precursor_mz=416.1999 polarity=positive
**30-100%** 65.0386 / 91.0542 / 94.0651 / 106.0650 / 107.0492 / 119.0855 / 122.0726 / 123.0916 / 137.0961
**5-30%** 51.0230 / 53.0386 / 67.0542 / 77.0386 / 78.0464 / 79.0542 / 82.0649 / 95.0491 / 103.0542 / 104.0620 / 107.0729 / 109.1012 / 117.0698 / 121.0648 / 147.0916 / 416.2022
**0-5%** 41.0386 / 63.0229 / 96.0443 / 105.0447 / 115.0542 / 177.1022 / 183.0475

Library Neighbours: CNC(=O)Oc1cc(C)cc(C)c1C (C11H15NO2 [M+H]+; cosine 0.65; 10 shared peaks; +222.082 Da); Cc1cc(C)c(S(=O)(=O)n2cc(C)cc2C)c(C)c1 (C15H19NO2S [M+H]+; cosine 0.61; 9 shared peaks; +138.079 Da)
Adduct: [M+H]+
Candidate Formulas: C12H27F2N9O3S (+0.1 ppm), C22H29N3O3S (-0.8 ppm), C16H28F3N3O6 (-1.0 ppm), C15H35ClN5O2PS (-2.7 ppm), C20H34NO4PS (-4.8 ppm); 52 CHNOPSFCl formulas within 5 ppm
Formula: C22H29N3O3S
Fragments: 123.0916 C7H11N2+; 119.0855 C9H11+; 107.0492 C7H7O+; 106.0650 C7H8N+; 94.0651 C6H8N+; 91.0542 C7H7+; 65.0386 C5H5+; 51.0230 C4H3+
Smiles: Cc1cc(C)c(S(=O)(=O)N2CCC(C(=O)NCc3ccc(C)nc3)CC2)c(C)c1
Instrument: Orbitrap ID-X, MSn scans merged into one pseudo-MS2
Collision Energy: stepped or merged NCE 20/40/45/60
